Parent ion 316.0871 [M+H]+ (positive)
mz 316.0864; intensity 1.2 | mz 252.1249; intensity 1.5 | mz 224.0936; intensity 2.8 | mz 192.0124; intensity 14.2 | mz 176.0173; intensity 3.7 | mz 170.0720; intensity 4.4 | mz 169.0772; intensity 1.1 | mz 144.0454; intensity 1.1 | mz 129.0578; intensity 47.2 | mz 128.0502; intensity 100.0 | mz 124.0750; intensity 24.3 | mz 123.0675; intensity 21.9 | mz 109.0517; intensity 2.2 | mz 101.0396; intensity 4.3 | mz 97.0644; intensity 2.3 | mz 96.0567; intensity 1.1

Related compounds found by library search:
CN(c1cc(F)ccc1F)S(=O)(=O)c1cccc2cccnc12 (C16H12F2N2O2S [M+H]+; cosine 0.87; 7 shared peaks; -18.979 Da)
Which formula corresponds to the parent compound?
C14H13N5O2S
What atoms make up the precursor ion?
C14H14N5O2S+
Determine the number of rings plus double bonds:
11
Identify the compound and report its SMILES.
O=S(=O)(c1cccc2cccnc12)N1CCCn2ncnc21
MS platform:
Bruker timsTOF Pro 2
Energy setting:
40 eV
Collision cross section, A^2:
161.6
